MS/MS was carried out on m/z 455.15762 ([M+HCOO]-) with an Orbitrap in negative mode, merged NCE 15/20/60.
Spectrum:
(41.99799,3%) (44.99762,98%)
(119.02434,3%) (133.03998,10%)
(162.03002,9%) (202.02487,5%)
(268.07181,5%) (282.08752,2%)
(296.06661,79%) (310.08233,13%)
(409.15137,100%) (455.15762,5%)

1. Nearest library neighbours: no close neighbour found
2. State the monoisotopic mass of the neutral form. 410.1590
3. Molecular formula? C21H22N4O5
4. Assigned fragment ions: 409.15137 C21H21N4O5-, 310.08233 C16H12N3O4-, 296.06661 C15H10N3O4-, 162.03002 C7H4N3O2-, 44.99762 CHO2-
5. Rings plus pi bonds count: 13
6. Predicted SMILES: CC(C)(C)NC(=O)Cn1c(=O)n(Cc2ccc3c(c2)OCO3)c(=O)c2ncccc21
